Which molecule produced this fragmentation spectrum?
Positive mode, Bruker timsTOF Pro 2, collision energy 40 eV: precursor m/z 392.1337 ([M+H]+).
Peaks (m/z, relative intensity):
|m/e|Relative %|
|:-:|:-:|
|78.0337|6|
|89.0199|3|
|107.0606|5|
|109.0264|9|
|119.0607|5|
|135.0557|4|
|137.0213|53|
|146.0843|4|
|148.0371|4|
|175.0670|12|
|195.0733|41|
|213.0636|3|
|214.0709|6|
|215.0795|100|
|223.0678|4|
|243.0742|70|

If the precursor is [M+H]+, then M = 392.1337 - 1.0073 = 391.1264 Da.
The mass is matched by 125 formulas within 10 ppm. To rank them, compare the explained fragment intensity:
C15H17F4N5O3 -0.8 ppm, 100%
C9H18F4N9O2P +1.8 ppm, 100%
C18H16F3N5O2 +2.1 ppm, 100%
C18H16F3N5O2 or C15H17F4N5O3? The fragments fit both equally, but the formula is C18H16F3N5O2 (+2.1 ppm, RDBE 12).
Fragment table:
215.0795 C10H10F3N2+, loss of C8H7N3O2
213.0636 C10H8F3N2+, loss of C8H9N3O2
195.0733 C10H9F2N2+, loss of C8H8FN3O2
175.0670 C10H8FN2+, loss of C8H9F2N3O2
119.0607 C7H7N2+, loss of C11H10F3N3O2
109.0264 C4H4F3+, loss of C14H13N5O2
107.0606 C6H7N2+, loss of C12H10F3N3O2
89.0199 C4H3F2+, loss of C14H14FN5O2
78.0337 C5H4N+, loss of C13H13F3N4O2
Bond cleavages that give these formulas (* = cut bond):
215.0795 *C1(C(F)(F)F)CCN(c2ccccn2)C1
213.0636 *C1(C(F)(F)F)CCN(c2ccccn2)C1
78.0337 *c1ccccn1
ID: COc1ncccc1-c1noc(C2(C(F)(F)F)CCN(c3ccccn3)C2)n1  FORMULA: C18H16F3N5O2
